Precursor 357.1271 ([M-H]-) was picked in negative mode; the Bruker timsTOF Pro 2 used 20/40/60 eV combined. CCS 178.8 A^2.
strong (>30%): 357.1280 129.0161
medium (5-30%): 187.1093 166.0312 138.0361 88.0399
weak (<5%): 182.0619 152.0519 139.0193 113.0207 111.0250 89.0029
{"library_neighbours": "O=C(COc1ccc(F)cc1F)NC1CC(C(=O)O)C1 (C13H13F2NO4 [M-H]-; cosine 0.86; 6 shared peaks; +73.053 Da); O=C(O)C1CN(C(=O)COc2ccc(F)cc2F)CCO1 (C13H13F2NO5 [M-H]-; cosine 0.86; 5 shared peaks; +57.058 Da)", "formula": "C16H20F2N2O5", "smiles": "Fc1cc(F)ccc1OCC(=O)N1CCOC(CN(C)CC(=O)O)C1"}
